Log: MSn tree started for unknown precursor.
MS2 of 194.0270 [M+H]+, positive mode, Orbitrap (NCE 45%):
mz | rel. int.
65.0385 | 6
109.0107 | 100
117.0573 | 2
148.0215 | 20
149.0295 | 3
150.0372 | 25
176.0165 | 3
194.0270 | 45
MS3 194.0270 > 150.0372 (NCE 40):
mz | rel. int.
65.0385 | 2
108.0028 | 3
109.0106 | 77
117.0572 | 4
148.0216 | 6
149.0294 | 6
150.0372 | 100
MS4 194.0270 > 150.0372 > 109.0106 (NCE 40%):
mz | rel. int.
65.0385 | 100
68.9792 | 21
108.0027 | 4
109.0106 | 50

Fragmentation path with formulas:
C9H8NO2S+ -(CO2)-> C8H8NS+ -(C2H3N)-> C6H5S+
Formula: C9H7NO2S
Smiles: Cc1nc2ccc(C(=O)O)cc2s1
